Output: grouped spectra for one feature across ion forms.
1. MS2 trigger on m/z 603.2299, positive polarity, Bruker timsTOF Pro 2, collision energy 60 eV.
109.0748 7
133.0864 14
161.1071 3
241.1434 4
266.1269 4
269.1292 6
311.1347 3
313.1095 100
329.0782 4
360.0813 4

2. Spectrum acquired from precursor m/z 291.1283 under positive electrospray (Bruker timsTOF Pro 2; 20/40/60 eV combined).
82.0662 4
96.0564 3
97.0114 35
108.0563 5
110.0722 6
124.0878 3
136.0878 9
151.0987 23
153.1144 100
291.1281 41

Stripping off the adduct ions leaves 290.1203 from 603.2299 as [2M+Na]+, 290.1210 from 291.1283 as [M+H]+.
Formula: C14H18N4OS
Fragments: from the [M+H]+ precursor, 153.1144 C7H13N4+; 151.0987 C7H11N4+; 136.0878 C7H10N3+; 110.0722 C5H8N3+; 97.0114 C5H5S+
Smiles: O=C(CCc1cccs1)N1CCC(c2nnc[nH]2)CC1
Name: 3-(thiophen-2-yl)-1-[4-(4H-1,2,4-triazol-3-yl)piperidin-1-yl]propan-1-one
